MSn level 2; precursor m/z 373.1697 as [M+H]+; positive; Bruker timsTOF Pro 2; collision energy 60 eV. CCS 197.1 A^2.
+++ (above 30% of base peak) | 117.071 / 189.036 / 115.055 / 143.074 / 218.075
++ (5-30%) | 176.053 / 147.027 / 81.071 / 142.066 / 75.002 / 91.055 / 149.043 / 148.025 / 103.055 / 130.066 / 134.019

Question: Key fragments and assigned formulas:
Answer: 218.075 C11H12N3S+; 117.071 C9H9+; 115.055 C9H7+; 91.055 C7H7+; 81.071 C6H9+
Question: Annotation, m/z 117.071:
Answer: C9H9+
Question: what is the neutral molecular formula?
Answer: C19H24N4O2S
Question: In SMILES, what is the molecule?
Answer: CC(C)CCC(=O)NCC(=O)Nc1nnc(C2(c3ccccc3)CC2)s1
